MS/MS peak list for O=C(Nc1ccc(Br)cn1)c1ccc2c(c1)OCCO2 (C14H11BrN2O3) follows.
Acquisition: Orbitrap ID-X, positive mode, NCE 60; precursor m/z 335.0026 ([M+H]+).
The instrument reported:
79.0538 = 4, 107.0123 = 10, 153.0542 = 6, 163.0386 = 100, 173.9547 = 7
